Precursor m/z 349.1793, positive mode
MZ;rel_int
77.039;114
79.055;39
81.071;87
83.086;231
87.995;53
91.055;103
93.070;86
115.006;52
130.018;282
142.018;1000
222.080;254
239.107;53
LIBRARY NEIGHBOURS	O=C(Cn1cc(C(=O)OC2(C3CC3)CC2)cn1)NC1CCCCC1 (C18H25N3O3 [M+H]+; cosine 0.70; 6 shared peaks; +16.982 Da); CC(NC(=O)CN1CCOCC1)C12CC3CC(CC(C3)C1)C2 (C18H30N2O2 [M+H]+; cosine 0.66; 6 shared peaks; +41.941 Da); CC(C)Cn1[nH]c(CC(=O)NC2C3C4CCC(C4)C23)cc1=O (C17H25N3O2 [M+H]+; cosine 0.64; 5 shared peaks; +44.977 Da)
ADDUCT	[M+H]+
NEUTRAL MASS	348.1717
FORMULA	C18H25ClN4O
FRAGMENTS	222.080 C11H13ClN3+; 142.018 C5H5ClN3+; 130.018 C4H5ClN3+
SMILES	CC1CCC(C(=O)NC2CC3CN(c4ncncc4Cl)CC3C2)C1
INSTRUMENT	Bruker timsTOF Pro 2
COLLISION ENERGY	60 eV
CCS	181.4
